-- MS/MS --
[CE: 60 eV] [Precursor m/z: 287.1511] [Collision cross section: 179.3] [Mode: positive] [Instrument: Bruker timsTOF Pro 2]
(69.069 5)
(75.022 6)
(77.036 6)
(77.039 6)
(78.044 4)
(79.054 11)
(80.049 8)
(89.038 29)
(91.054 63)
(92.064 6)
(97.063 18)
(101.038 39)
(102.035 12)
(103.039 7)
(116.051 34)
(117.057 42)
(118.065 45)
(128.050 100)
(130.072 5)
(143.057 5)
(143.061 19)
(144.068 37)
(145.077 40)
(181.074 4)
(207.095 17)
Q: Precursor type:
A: [M+H]+
Q: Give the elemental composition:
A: C15H18N4O2
Q: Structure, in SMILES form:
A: c1(-n2cc(CO)nn2)ccc(NC(=O)C2CC2(C)C)cc1
